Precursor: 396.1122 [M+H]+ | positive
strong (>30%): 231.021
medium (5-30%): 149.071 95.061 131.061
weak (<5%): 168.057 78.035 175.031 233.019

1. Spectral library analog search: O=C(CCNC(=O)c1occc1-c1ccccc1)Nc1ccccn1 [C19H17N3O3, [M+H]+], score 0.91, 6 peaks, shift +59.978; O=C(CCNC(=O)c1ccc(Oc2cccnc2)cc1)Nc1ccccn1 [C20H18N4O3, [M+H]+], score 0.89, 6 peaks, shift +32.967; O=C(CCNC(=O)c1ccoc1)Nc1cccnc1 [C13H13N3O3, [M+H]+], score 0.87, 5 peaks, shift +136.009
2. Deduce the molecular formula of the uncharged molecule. C21H18ClN3O3
3. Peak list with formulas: 231.021 C13H8ClO2+, 149.071 C8H9N2O+, 131.061 C8H7N2+, 95.061 C5H7N2+
4. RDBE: 14
5. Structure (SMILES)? O=C(CCNC(=O)c1ccc(Oc2cccc(Cl)c2)cc1)Nc1ccccn1
6. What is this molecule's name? 3-{[4-(3-chlorophenoxy)phenyl]formamido}-N-(pyridin-2-yl)propanamide
7. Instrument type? Bruker timsTOF Pro 2
8. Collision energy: 40 eV
9. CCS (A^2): 204.6
